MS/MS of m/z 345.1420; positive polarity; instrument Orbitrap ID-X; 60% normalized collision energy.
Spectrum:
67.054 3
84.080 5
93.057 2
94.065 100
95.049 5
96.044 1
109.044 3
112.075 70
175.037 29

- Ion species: [M+H]+
- Based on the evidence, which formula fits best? C16H19F3N2O3
- Structure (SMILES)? CN(Cc1ccc(OC(F)(F)F)cc1)C(=O)C1CC2OCCC2N1
- So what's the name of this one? rac-(3aR,5R,6aR)-N-methyl-N-{[4-(trifluoromethoxy)phenyl]methyl}-hexahydro-2H-furo[3,2-b]pyrrole-5-carboxamide
